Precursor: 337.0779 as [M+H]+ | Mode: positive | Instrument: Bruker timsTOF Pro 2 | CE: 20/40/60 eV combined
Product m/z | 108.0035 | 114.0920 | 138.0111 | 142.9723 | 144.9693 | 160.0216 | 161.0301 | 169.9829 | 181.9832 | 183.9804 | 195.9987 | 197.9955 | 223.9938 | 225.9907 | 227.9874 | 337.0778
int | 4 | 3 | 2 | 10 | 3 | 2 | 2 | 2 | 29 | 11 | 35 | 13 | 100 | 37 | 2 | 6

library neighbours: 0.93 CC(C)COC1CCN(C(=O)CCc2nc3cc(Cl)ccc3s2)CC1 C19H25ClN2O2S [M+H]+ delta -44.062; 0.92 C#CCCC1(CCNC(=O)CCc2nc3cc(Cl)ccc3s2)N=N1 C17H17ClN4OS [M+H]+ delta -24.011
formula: C16H17ClN2O2S
smiles: O=C1CCC2(C(=O)NC3CCCC3)Sc3ccc(Cl)cc3N12
name: 11-chloro-N-cyclopentyl-3-oxo-7-thia-2-azatricyclo[6.4.0.0,2,6]dodeca-1(12),8,10-triene-6-carboxamide
